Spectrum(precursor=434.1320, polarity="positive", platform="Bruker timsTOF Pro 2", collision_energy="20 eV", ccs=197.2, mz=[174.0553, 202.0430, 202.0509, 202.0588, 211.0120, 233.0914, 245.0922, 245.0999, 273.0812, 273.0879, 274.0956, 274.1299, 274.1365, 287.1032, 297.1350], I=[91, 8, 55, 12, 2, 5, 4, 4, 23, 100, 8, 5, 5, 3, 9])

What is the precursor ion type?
[M+H]+
Formula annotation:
C21H18F3N3O4
Which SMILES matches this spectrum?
CC(C(=O)N(C)CC(=O)Nc1ccccc1C(F)(F)F)N1C(=O)c2ccccc2C1=O
